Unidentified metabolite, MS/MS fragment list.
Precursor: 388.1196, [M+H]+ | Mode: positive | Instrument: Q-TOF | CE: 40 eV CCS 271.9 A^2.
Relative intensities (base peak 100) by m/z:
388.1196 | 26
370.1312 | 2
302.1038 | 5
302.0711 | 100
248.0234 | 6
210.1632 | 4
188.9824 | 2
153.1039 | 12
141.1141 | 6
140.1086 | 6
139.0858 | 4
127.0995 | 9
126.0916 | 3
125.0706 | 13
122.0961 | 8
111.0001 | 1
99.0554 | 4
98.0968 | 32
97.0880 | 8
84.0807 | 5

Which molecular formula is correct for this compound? C17H23Cl2N3O3
Predicted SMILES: O=C1NCCN1C1CCN(CC(O)COc2cc(Cl)ccc2Cl)CC1
